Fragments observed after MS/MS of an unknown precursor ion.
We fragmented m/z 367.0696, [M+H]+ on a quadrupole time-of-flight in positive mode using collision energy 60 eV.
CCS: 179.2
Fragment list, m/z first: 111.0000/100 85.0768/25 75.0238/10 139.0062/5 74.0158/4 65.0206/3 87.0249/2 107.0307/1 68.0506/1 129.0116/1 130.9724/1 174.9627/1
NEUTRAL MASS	366.0616
PRECURSOR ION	C14H18ClF2N2O3S+
FRAGMENTS	85.0768 C4H9N2+, 75.0238 C3H4FO+, 74.0158 C3H3FO+
FORMULA	C14H17ClF2N2O3S
RDBE	6
GROUPS	amide, sulfonamide, benzene ring, piperazine, aryl chloride
NAME	1-[4-(3-chlorobenzenesulfonyl)piperazin-1-yl]-3,3-difluorobutan-1-one
SMILES	CC(F)(F)CC(=O)N1CCN(S(=O)(=O)c2cccc(Cl)c2)CC1
